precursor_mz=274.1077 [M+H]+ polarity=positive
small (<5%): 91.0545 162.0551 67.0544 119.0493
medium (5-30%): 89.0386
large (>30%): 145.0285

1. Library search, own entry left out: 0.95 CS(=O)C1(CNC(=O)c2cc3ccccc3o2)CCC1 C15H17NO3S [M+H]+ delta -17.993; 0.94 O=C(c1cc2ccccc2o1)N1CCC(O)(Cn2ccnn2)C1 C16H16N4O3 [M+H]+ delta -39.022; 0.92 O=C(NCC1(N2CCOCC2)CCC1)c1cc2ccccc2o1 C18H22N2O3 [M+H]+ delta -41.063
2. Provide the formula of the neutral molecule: C15H15NO4
3. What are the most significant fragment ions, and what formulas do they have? 145.0285 C9H5O2+; 89.0386 C7H5+
4. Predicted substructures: carboxylic acid, amide, benzene ring, furan
5. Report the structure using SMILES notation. O=C(NC1CCC(C(=O)O)C1)c1cc2ccccc2o1
6. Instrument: Bruker timsTOF Pro 2
7. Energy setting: 40 eV
8. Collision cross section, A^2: 161.4
